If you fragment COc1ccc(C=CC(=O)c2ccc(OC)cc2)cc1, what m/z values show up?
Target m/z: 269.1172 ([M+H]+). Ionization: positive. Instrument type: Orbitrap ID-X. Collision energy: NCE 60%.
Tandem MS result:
133.0648:100[C9H9O+] 135.0441:73[C8H7O2+] 95.0490:38[C6H7O+] 161.0600:34[C10H9O2+] 118.0413:30[C8H6O+] 79.0540:23[C6H7+] 125.0597:21 103.0541:17[C8H7+] 77.0384:14[C6H5+] 105.0698:11[C8H9+] 92.0255:10[C6H4O+] 90.0462:7[C7H6+] 109.0648:4[C7H9O+] 107.0491:3[C7H7O+] 53.0385:2
